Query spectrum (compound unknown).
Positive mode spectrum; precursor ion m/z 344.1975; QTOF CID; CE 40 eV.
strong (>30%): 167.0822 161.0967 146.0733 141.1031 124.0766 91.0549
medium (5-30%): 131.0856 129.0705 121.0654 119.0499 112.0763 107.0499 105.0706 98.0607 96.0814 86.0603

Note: [M+H]+ assumed; M = 344.1975 - 1.0073 = 343.1902 Da.
Formula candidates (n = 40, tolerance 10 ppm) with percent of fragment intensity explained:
C12H25N9OS -0.2 ppm, 100%
C19H25N3O3 +1.8 ppm, 100%
C13H26N7O2P +4.8 ppm, 100%
C15H21N9O +9.7 ppm, 100%
No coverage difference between C19H25N3O3 and C15H21N9O was observed; formula = C19H25N3O3 (+1.8 ppm, RDBE 9).
What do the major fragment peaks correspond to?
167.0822 C8H11N2O2+, loss of C11H15NO
161.0967 C11H13O+, loss of C8H13N3O2
146.0733 C8H8N3+, loss of C11H18O3
141.1031 C7H13N2O+, loss of C12H13NO2
124.0766 C7H10NO+, loss of C12H16N2O2
121.0654 C8H9O+, loss of C11H17N3O2
91.0549 C7H7+, loss of C12H19N3O3; benzyl/tropylium
Annotated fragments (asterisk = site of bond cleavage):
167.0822 *C(=O)N1CC(N2CCCC2=O)C1
161.0967 *CC1CC1c1cccc(OC)c1
141.1031 *N1CC(N2CCCC2=O)C1
124.0766 *CC(C*)N1CCCC1=O
ID: COc1cccc(C2CC2CNC(=O)N2CC(N3CCCC3=O)C2)c1  FORMULA: C19H25N3O3
